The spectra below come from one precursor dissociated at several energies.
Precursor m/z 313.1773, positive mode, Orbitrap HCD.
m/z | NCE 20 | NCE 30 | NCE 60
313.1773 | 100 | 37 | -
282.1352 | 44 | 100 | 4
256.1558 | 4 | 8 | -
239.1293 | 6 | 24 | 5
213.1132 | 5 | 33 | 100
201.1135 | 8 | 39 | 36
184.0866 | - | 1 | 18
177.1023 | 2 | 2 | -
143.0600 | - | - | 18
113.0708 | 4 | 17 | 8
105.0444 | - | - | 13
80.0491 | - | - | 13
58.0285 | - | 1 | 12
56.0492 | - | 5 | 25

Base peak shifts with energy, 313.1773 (C16H21N6O+) first, then 213.1132 (C12H13N4+) at the top of the ramp.
Q: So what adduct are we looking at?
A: [M+H]+
Q: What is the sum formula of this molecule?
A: C16H20N6O
Q: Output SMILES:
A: CNC(=O)NC1CN(c2nc(-c3ccncc3)nc(C)c2C)C1
Q: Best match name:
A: 1-{1-[5,6-dimethyl-2-(pyridin-4-yl)pyrimidin-4-yl]azetidin-3-yl}-3-methylurea
